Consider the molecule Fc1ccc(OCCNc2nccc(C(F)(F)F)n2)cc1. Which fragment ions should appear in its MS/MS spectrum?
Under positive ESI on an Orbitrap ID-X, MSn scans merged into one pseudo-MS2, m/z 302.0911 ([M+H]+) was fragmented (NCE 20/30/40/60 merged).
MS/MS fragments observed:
[94.040,49] (C4H4N3+); [119.048,86] (C6H5N3+); [169.045,149]; [170.052,101] (C7H6F2N3+); [190.059,1000] (C7H7F3N3+); [302.091,77] (C13H12F4N3O+)
